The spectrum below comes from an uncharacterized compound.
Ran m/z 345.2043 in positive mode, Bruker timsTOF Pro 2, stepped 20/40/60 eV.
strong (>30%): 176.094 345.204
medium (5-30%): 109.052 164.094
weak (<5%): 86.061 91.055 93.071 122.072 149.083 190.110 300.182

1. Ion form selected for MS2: [M+H]+
2. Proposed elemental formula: C17H24N6O2
3. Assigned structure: Cc1nc2ncnn2c(N2CCC(C3CCC(C(N)=O)O3)CC2)c1C
